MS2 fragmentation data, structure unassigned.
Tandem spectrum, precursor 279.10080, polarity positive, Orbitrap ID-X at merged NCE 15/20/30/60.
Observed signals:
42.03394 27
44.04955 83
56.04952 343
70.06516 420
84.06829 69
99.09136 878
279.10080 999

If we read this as [M+H]+, the neutral should be 279.10080 - 1.0073 = 278.0935 Da.
Neutral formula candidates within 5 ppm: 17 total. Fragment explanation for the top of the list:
C13H15ClN4O +0.3 ppm, 100%
C10H18N2O5S -0.4 ppm, 100%
C6H14F4N6S -0.6 ppm, 100%
C12H15N4O2P +0.9 ppm, 100%
C8H12F2N6O3 -1.3 ppm, 100%
Both C13H15ClN4O and C10H18N2O5S annotate the same product ions, yet the formula is C13H15ClN4O (+0.3 ppm, RDBE 8).
Interpreting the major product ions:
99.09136 C5H11N2+, loss of C8H5ClN2O
84.06829 C4H8N2+, loss of C9H8ClN2O
70.06516 C4H8N+, loss of C9H8ClN3O
56.04952 C3H6N+, loss of C10H10ClN3O
44.04955 C2H6N+, loss of C11H10ClN3O
For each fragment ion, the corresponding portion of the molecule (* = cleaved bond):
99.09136 *CN1CCNCC1
84.06829 *N1CCNCC1
70.06516 *CCNCC*
Everything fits O=c1nc(CN2CCNCC2)[nH]c2ccc(Cl)cc12, a C13H15ClN4O molecule.
